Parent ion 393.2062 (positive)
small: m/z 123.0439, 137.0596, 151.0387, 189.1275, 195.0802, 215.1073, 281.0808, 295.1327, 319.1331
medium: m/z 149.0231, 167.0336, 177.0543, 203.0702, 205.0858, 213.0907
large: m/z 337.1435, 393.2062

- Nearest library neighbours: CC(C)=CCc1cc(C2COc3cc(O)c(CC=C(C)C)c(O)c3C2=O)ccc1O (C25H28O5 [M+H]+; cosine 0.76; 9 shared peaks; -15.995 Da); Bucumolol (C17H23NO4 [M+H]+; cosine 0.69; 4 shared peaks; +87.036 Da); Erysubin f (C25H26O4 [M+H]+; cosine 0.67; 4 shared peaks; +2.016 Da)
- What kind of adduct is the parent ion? [M+H]+
- what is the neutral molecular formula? C25H28O4
- For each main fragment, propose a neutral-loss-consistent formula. 337.1435 C21H21O4+, 319.1331 C21H19O3+, 213.0907 C14H13O2+, 205.0858 C12H13O3+, 203.0702 C12H11O3+, 177.0543 C10H9O3+, 151.0387 C8H7O3+, 149.0231 C8H5O3+
- Predicted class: Phenylpropanoids and polyketides > Flavonoids
- Biosynthetic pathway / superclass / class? Shikimates and Phenylpropanoids; Flavonoids; Flavanones
- Substructures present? ketone; phenol; benzene ring; prenyl
- What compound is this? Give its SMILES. CC(C)=CCc1cc(C2CC(=O)c3ccc(O)c(CC=C(C)C)c3O2)ccc1O
- So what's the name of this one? Glabrol
- Which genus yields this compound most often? Glycyrrhiza
- MS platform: Orbitrap ID-X
- CE: NCE 20%
